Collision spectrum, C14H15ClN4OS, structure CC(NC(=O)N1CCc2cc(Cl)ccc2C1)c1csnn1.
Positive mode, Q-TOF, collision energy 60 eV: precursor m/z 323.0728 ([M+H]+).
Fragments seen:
103.0546 | 20% "C8H7+"
115.0547 | 91% "C9H7+"
116.0623 | 100% "C9H8+"
117.0614 | 17%
130.0656 | 38% "C9H8N+"
132.0573 | 23%
139.0314 | 21% "C8H8Cl+"
140.0499 | 63% "C10H6N+"
141.0576 | 81% "C10H7N+"
149.0155 | 18% "C9H6Cl+"
159.0684 | 60%
176.0268 | 96% "C10H7ClN+"
